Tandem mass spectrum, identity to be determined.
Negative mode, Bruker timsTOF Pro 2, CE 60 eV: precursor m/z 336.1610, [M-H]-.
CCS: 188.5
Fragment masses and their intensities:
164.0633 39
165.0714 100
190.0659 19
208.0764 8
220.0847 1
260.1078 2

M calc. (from [M-H]-): 336.1610 + 1.0073 = 337.1683 Da
37 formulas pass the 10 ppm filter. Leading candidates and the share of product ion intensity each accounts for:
C21H23NO3 +1.4 ppm, 99%
C15H24N5O2P +4.5 ppm, 89%
C12H28N5O2PS -5.5 ppm, 94%
C19H20FN5 -5.9 ppm, 99%
C17H19N7O +9.4 ppm, 99%
Both C21H23NO3 and C19H20FN5 account for the product ions equally. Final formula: C21H23NO3 (+1.4 ppm, RDBE 11).
Identify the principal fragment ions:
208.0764 C14H10NO-, loss of C7H12O2
190.0659 C14H8N-, loss of C7H14O3
165.0714 C13H9-, loss of C8H13NO3
164.0633 C13H8-, loss of C8H14NO3
Substructure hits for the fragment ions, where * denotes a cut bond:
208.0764 *NC(=O)c1ccc2c(c1)Cc1ccccc1-2
165.0714 *c1ccc2c(c1)Cc1ccccc1-2
164.0633 *c1ccc2c(c1)Cc1ccccc1-2
Final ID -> O=C(NC1(CCO)CCOCC1)c1ccc2c(c1)Cc1ccccc1-2 | C21H23NO3
